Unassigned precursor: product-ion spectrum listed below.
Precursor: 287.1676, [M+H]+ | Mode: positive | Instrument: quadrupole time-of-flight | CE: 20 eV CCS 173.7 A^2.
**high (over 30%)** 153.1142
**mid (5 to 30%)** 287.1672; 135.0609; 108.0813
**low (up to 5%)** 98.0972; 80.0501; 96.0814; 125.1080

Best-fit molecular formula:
C16H19FN4
Candidate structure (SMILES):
Fc1cccc2c1CCC2n1cc(C2CCCNC2)nn1
